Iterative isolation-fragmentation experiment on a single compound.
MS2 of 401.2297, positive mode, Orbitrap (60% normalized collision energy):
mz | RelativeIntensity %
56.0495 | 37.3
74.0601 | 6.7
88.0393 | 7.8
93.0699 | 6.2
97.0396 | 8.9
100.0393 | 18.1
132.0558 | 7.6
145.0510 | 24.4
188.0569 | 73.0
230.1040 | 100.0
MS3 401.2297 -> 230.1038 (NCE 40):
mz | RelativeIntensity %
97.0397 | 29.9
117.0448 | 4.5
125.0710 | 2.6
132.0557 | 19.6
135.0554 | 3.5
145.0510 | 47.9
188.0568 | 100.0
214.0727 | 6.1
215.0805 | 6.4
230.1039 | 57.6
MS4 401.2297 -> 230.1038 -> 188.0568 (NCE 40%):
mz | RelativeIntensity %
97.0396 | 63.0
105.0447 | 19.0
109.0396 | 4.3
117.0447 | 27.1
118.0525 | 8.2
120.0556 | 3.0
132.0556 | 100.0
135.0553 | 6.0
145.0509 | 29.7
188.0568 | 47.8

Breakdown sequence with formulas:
C20H29N6O3+ -(C9H17NO2)-> C11H12N5O+ -(C3H6)-> C8H6N5O+
In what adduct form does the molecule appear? [M+H]+. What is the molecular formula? C20H28N6O3. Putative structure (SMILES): CC(C)c1cc(NC(=O)N2CCOC3(CCOCC3)CC2)n(-c2ncccn2)n1.
